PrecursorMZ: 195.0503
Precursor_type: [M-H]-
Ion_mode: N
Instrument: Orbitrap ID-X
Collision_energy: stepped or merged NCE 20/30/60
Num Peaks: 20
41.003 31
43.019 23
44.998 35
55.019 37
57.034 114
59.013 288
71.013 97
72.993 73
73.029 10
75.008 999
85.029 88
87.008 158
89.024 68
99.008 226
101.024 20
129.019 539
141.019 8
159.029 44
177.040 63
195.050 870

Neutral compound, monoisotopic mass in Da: 196.0583. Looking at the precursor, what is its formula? C6H11O7-. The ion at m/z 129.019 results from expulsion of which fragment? CH6O3. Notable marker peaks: 59.013 = acetate or sugar cross-ring ion. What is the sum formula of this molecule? C6H12O7. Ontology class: Carbohydrates and carbohydrate conjugates. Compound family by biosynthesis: Carbohydrates / Saccharides / Monosaccharides. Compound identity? gluconic acid. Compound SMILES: O=C(O)C(O)C(O)C(O)C(O)CO. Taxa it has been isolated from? Escherichia coli, Arabidopsis thaliana, Vicia faba, Penicillium expansum, among others.
